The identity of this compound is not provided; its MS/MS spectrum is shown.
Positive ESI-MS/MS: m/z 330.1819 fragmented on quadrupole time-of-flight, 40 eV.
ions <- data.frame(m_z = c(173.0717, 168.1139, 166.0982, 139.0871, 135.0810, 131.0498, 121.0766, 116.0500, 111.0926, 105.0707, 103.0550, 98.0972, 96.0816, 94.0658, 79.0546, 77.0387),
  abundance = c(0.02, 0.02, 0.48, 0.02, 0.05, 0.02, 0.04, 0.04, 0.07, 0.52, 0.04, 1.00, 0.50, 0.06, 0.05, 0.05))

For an [M+H]+ ion, the uncharged species has mass 330.1819 - 1.0073 = 329.1746 Da.
Note: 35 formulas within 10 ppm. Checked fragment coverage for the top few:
C11H23N9OS 0.0 ppm, 99%
C18H23N3O3 +2.1 ppm, 100%
C12H24N7O2P +5.2 ppm, 99%
Consensus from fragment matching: C18H23N3O3 (+2.1 ppm error, RDBE 9).
Formulas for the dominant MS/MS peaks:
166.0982 C8H12N3O+, loss of C10H12O2
111.0926 C6H11N2+, loss of C12H13NO3
105.0707 C8H9+, loss of C10H15N3O3
98.0972 C6H12N+, loss of C12H12N2O3
96.0816 C6H10N+, loss of C12H14N2O3
Pretty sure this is COCc1cccc(CC(=O)N2CCCCCC2c2ncon2)c1 - formula checks out as C18H23N3O3.
